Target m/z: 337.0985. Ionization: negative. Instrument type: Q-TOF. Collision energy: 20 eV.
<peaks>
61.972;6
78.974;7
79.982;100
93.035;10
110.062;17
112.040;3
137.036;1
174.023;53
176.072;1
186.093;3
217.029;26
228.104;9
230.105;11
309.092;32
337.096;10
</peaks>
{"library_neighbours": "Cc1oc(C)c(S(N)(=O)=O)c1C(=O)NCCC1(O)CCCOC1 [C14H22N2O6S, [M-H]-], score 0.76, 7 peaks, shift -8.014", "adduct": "[M-H]-", "formula": "C14H18N4O4S", "neutral_losses": "N2 (nitrogen) to 309.092", "groups": "amide, sulfonamide, furan, alkyne", "smiles": "C#CCCC1(CCNC(=O)c2c(C)oc(C)c2S(N)(=O)=O)N=N1", "name": "N-{2-[3-(but-3-yn-1-yl)-3H-diazirin-3-yl]ethyl}-2,5-dimethyl-4-sulfamoylfuran-3-carboxamide"}
